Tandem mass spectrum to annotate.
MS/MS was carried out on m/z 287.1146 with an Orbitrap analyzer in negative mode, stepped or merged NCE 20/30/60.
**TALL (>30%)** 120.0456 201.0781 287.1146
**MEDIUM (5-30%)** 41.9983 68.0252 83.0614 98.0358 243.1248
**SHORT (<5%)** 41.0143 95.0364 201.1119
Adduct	[M-H]-
Formula	C14H16N4O3
Smiles	CC(C)n1ncnc1CNC(=O)c1cccc(C(=O)O)c1
